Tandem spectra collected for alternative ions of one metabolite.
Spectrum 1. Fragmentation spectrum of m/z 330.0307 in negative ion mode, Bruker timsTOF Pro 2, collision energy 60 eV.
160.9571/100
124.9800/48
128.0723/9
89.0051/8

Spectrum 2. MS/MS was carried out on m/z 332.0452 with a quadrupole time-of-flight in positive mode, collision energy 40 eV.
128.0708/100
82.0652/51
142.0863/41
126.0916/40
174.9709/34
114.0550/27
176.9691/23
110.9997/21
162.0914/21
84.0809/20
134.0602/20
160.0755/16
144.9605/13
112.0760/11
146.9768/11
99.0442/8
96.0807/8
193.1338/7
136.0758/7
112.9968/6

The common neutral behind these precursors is 331.0380 from 330.0307 as [M-H]-, 331.0379 from 332.0452 as [M+H]+.
formula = C14H15Cl2NO4
fragments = from the [M+H]+ precursor, 174.9709 C7H5Cl2O+, 142.0863 C7H12NO2+, 128.0708 C6H10NO2+, 126.0916 C7H12NO+, 82.0652 C5H8N+
smiles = O=C(O)C1CCN(C(=O)COc2cc(Cl)cc(Cl)c2)CC1
name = 1-[2-(3,5-dichlorophenoxy)acetyl]piperidine-4-carboxylic acid
